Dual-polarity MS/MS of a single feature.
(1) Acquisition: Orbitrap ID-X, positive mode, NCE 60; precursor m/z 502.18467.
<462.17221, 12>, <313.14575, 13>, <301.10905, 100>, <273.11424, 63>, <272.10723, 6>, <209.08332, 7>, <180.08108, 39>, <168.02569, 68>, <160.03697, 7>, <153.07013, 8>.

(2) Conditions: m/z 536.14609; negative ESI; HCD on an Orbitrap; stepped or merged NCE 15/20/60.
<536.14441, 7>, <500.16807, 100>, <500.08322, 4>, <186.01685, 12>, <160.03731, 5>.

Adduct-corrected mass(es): 501.1774 from 502.18467 as [M+H]+; 501.1767 from 536.14609 as [M+Cl]-.
FORMULA: C28H22F3N5O
FRAGMENTS: from the [M+Cl]- precursor, 500.16807 C28H21F3N5O-, 186.01685 C8H3F3NO-, 160.03731 C7H5F3N-
NAME: FGFR1/DDR2 inhibitor 1
SMILES: Cc1ccc(C(=O)Nc2cccc(C(F)(F)F)c2)cc1-c1ccc2c(-c3cnn(C4CC4)c3)n[nH]c2c1
